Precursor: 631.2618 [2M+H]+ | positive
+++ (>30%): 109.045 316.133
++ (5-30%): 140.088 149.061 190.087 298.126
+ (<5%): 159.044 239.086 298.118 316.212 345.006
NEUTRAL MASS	315.1271
FORMULA	C18H18FNO3
GROUPS	carboxylic acid, amide, benzene ring, aryl fluoride
SMILES	CN(Cc1ccccc1F)C(=O)CCc1ccc(C(=O)O)cc1
INSTRUMENT	Bruker timsTOF Pro 2
COLLISION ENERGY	60 eV
CCS	239.3
